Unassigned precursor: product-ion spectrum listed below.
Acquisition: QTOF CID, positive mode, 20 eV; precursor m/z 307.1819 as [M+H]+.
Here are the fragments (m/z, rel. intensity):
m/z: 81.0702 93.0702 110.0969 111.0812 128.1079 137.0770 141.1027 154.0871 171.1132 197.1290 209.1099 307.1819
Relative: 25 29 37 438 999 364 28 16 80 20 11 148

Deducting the [M+H]+ adduct from the precursor gives 307.1819 - 1.0073 = 306.1746 Da.
Taking C17H23FN2O2 from the 17 candidates at 10 ppm (+0.9 ppm error, RDBE 7).
The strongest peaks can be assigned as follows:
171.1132 C8H15N2O2+, loss of C9H9F
137.0770 C9H10F+, loss of C8H14N2O2
128.1079 C7H14NO+, loss of C10H10FNO
111.0812 C7H11O+, loss of C10H13FN2O
110.0969 C7H12N+, loss of C10H12FNO2
Which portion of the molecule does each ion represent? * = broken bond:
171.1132 *NC(=O)NC1CC12CCOCC2
137.0770 *C(C)c1ccc(F)cc1C
128.1079 *NC1CC12CCOCC2
111.0812 *C1CC12CCOCC2
Taken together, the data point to Cc1cc(F)ccc1C(C)NC(=O)NC1CC12CCOCC2 (C17H23FN2O2).
